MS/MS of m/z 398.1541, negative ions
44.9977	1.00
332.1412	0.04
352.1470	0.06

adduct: [M+HCOO]-
formula: C17H21F2N3O3
fragments: 352.1470 C17H20F2N3O3-; 332.1412 C17H19FN3O3-
groups: amide, pyridine, piperidine
smiles: O=C(NC1CC1)C1CCCN(C(=O)c2cccnc2OCC(F)F)C1
instrument: Orbitrap ID-X
collision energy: NCE 15%
